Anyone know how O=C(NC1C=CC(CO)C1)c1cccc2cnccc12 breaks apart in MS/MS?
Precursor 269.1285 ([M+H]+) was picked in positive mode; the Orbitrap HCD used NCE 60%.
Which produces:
**s [above 30% of base peak]** 173.071 [C10H9N2O+],130.065 [C9H8N+]
**m [5-30%]** 156.044 [C10H6NO+],146.060,129.057 [C9H7N+],155.060 [C10H7N2+],158.060 [C10H8NO+]
**w [below 5%]** 79.054 [C6H7+]
